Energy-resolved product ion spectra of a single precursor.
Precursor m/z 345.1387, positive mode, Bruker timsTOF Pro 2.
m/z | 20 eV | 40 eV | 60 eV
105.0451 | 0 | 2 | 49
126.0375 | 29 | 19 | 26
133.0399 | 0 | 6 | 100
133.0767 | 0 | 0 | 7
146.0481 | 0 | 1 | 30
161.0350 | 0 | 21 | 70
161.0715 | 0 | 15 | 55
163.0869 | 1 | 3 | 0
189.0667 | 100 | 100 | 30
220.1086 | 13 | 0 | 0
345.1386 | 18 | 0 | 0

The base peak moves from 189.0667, C10H9N2O2+, at the lowest energy to 133.0399, C7H5N2O+, at the highest.
{"adduct": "[M+H]+", "fragments": "220.1086 C11H14N3O2+, 189.0667 C10H9N2O2+, 161.0715 C9H9N2O+, 161.0350 C8H5N2O2+, 146.0481 C8H6N2O+, 133.0399 C7H5N2O+, 126.0375 C6H8NS+, 105.0451 C6H5N2+", "formula": "C17H20N4O2S", "smiles": "CCn1c(=O)[nH]c2cc(C(=O)N(C)CCc3nc(C)cs3)ccc21"}
